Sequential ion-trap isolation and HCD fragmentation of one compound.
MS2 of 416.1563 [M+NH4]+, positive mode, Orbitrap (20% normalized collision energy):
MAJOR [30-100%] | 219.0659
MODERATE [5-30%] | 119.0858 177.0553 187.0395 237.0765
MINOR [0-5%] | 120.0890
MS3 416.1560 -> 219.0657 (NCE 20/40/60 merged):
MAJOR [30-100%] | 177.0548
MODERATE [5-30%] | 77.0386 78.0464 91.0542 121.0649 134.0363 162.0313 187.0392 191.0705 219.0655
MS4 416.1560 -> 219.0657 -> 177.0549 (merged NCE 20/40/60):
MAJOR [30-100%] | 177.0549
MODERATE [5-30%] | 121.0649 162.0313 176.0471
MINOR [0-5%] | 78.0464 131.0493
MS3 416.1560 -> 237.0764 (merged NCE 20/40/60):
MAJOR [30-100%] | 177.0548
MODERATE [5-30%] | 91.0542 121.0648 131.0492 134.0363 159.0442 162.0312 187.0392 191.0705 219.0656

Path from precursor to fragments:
C18H26NO10+ -(C6H15NO6)-> C12H11O4+ -(C2H2O)-> C10H9O3+
C18H26NO10+ -(C6H13NO5)-> C12H13O5+
- Formula: C18H22O10
- Top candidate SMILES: O(c1c(CCC(=O)O)cc2ccoc2c1OC)C1OC(CO)C(O)C(O)C1O
- Identity: Cnidioside B
